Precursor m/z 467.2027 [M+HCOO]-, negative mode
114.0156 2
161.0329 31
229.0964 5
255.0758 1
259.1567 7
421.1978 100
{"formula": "C20H25F3N6O", "precursor_ion": "C21H26F3N6O3-", "fragments": "421.1978 C20H24F3N6O-, 259.1567 C14H19N4O-, 161.0329 C6H4F3N2-", "groups": "amide, pyridine, piperidine, trifluoromethyl", "smiles": "N(Cc1nnc2n1CCCCC2)C(=O)C1CCN(c2ccc(C(F)(F)F)cn2)CC1", "instrument": "Bruker timsTOF Pro 2", "collision_energy": "20/40/60 eV combined", "ccs": "215.9"}
